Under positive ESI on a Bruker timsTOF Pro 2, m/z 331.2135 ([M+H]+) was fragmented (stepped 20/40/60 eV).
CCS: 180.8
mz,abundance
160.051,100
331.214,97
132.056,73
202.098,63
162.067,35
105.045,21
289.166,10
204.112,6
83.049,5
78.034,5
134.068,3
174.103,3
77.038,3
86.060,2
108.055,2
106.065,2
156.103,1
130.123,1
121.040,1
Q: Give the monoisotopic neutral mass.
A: 330.2056
Q: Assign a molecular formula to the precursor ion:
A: C18H27N4O2+
Q: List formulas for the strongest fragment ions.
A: 289.166 C15H21N4O2+; 204.112 C11H14N3O+; 202.098 C11H12N3O+; 162.067 C8H8N3O+; 160.051 C8H6N3O+; 132.056 C7H6N3+; 83.049 C5H7O+; 78.034 C5H4N+
Q: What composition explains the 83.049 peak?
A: C5H7O+
Q: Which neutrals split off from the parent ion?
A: C3H6 (propene) to 289.166
Q: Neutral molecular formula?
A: C18H26N4O2
Q: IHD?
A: 8
Q: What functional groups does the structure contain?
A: amide; pyridine; pyrazole
Q: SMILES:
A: CCN(CC1CCOC1)C(=O)c1cc2cnn(C(C)C)c2nc1C
